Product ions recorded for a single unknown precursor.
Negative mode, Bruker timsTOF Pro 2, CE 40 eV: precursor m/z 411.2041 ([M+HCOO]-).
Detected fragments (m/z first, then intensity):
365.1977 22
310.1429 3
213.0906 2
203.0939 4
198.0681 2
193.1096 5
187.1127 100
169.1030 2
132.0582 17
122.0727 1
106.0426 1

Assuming [M+HCOO]-, subtracting the adduct gives 411.2041 - 44.9982 = 366.2059 Da for the neutral.
10 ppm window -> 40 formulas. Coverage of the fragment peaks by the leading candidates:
C21H26N4O2 +0.9 ppm, 100%
C19H25F3N4 +7.6 ppm, 100%
C17H22N10 +8.2 ppm, 100%
Although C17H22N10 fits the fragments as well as C21H26N4O2 does, the formula is C21H26N4O2 (+0.9 ppm, RDBE 11).
Candidate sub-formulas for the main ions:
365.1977 C21H25N4O2-, loss of formic acid from the adduct (CH2O2)
203.0939 C10H11N4O-, loss of C12H16O3
193.1096 C9H13N4O-, loss of C13H14O3
187.1127 C13H15O-, loss of C9H12N4O3
132.0582 C7H6N3-, loss of C15H21NO4
Q: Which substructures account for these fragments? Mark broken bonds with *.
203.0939 *CC(*)C(=O)NCc1nnc2n1CCCC2
193.1096 *C(*)C(=O)NCc1nnc2n1CCCC2
187.1127 *C1CC12CC(C)(C)Oc1ccccc12
Annotation: CC1(C)CC2(CC2C(=O)NCc2nnc3n2CCCC3)c2ccccc2O1, C21H26N4O2
